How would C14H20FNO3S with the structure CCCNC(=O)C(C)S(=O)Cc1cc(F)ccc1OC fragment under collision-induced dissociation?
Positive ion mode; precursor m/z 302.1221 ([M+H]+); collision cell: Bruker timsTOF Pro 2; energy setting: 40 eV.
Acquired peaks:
139.0559 <553> "C8H8FO+" | 137.0517 <24> | 111.0607 <137> "C7H8F+" | 109.0453 <999> "C7H6F+" | 91.0548 <28> "C7H7+" | 83.0297 <60> "C5H4F+"
Collision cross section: 163.2
